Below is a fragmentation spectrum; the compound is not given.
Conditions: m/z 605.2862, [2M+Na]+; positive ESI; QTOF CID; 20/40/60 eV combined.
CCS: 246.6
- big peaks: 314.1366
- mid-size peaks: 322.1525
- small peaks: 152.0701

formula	C16H21NO4
smiles	Cc1ccccc1C(CC(=O)O)NC(=O)C1CCOCC1
